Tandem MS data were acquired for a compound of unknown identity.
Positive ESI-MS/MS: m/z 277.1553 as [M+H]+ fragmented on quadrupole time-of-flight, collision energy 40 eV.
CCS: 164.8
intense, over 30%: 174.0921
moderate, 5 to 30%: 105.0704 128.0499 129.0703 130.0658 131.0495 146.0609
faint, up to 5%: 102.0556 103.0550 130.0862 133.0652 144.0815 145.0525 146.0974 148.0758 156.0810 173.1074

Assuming [M+H]+, subtracting the adduct gives 277.1553 - 1.0073 = 276.1480 Da for the neutral.
We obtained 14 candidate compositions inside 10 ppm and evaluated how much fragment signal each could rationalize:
C15H20N2O3 +2.3 ppm, 100%
C10H21ClN6O +5.4 ppm, 53%
C9H21N6O2P +6.0 ppm, 67%
C8H17FN8O2 +7.9 ppm, 97%
C15H20N2O3 accounts for the largest share of fragment intensity and is selected (+2.3 ppm, RDBE 7).
Product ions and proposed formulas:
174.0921 C11H12NO+, loss of C4H9NO2
146.0609 C9H8NO+, loss of C6H13NO2
131.0495 C9H7O+, loss of C6H14N2O2
130.0658 C9H8N+, loss of C6H13NO3
128.0499 C9H6N+, loss of C6H15NO3
All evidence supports C15H20N2O3 with the connectivity CCOCC(=O)NCCN1CCc2ccccc2C1=O.
